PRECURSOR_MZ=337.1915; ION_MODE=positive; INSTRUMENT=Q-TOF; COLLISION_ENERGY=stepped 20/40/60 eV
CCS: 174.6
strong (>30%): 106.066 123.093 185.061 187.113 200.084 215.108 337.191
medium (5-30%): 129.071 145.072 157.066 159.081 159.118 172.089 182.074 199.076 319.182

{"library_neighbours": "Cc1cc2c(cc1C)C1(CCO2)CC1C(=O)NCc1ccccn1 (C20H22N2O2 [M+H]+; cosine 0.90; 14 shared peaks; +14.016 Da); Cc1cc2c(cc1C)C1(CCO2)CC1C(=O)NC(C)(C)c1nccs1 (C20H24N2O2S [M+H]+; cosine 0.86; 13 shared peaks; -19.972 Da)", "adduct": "[M+H]+", "candidate_formulas": "C21H24N2O2 (+1.3 ppm), C18H28ClF3 (+3.2 ppm), C14H29N2O5P (+8.4 ppm); 32 CHNOPSFCl formulas within 10 ppm", "formula": "C21H24N2O2", "smiles": "Cc1cc2c(cc1C)C1(CCO2)CC1C(=O)NC(C)c1ccccn1"}
